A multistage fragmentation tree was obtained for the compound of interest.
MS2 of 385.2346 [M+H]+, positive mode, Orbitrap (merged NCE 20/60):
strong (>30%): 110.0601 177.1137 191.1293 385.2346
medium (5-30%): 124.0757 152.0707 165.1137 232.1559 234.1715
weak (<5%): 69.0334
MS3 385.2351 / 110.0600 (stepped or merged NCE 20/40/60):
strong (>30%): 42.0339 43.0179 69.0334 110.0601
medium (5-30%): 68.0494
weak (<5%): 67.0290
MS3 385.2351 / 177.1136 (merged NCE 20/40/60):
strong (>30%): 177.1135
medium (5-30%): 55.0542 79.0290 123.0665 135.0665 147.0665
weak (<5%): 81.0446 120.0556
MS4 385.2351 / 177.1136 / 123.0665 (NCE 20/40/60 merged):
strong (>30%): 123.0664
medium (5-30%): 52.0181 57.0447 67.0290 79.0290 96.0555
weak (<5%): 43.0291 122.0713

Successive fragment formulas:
C20H29N6O2+, minus C14H21N5O gives C6H8NO+
C20H29N6O2+, minus C11H16N2O2 gives C9H13N4+, minus C4H6 gives C5H7N4+
formula	C20H28N6O2
name	3-(3,5-DIMETHYL-1,2-OXAZOL-4-YL)-1-(4-{2-ETHYL-2H,3H-IMIDAZO[1,2-C]PYRIMIDIN-7-YL}PIPERAZIN-1-YL)PROPAN-1-ONE
smiles	CCC1CN2C=NC(N3CCN(C(=O)CCc4c(C)noc4C)CC3)=CC2=N1
